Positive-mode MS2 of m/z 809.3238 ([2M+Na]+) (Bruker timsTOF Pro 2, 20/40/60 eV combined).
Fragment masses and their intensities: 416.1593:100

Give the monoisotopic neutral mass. 393.1689
Elemental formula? C22H23N3O4
In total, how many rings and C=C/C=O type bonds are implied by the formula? 13
